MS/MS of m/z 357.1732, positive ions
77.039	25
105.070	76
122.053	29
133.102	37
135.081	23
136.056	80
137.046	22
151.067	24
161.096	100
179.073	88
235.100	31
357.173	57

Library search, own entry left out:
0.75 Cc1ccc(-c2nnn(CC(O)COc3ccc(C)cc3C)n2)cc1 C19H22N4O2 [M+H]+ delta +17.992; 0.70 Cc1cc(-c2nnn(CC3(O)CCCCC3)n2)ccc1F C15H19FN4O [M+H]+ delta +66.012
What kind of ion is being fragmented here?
[M+H]+
What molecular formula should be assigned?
C19H21FN4O2
Precursor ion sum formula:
C19H22FN4O2+
Fragment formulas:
179.073 C8H8FN4+; 161.096 C11H13O+; 105.070 C8H9+
Single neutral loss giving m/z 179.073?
C11H14O2
Which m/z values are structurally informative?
77.039 = phenyl
What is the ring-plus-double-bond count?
11
Elucidated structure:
Cc1cc(-c2nnn(CC(O)COc3c(C)cccc3C)n2)ccc1F
Which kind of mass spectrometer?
Bruker timsTOF Pro 2
Energy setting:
20/40/60 eV combined
Collision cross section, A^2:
191.5
